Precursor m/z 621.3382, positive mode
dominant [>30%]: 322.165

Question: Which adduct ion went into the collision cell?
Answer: [2M+Na]+
Question: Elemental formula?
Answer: C16H21N5O
Question: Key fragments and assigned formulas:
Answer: 322.165 C16H21N5NaO+
Question: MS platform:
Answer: Bruker timsTOF Pro 2
Question: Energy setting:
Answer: 20 eV
Question: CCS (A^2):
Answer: 255.0
